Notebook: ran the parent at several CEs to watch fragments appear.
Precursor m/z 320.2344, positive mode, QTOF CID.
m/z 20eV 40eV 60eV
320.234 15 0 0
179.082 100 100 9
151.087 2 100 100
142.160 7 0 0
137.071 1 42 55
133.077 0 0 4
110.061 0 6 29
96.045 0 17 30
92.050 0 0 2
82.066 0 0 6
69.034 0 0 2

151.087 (C8H11N2O+) becomes the base peak at high energy, while 179.082 (C9H11N2O2+) holds that role at low energy.
Adduct: [M+H]+
Fragments: 179.082 C9H11N2O2+; 151.087 C8H11N2O+; 137.071 C7H9N2O+; 110.061 C6H8NO+; 96.045 C5H6NO+
Formula: C18H29N3O2
Name: N-(cyclooctylmethyl)-3-(2,4-dimethyl-6-oxo-1,6-dihydropyrimidin-5-yl)propanamide
Smiles: Cc1nc(C)c(CCC(=O)NCC2CCCCCCC2)c(=O)[nH]1
